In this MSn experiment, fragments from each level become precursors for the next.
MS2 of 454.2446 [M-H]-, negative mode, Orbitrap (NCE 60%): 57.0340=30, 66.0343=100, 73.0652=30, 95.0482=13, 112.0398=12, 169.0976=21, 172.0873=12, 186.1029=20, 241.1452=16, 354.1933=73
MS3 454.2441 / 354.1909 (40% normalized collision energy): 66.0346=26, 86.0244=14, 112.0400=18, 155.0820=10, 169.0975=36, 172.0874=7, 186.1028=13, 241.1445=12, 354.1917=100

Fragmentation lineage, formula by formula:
C24H32N5O4-, minus C5H8O2 gives C19H24N5O2-
formula: C24H33N5O4
smiles: Cc1cc(N2CCN(C3CC(C(=O)O)N(C(=O)OC(C)(C)C)C3)CC2)n(-c2ccccc2)n1
